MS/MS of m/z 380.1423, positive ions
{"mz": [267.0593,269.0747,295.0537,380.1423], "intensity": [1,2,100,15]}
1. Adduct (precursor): [M+H]+
2. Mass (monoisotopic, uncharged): 379.1354
3. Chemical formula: C21H21N3O2S
4. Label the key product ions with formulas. 295.0537 C16H11N2O2S+
5. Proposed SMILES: O=C(CSc1nccn(-c2cccc3ccccc23)c1=O)NC1CCCC1
6. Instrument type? Orbitrap ID-X
7. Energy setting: 15% (normalized)
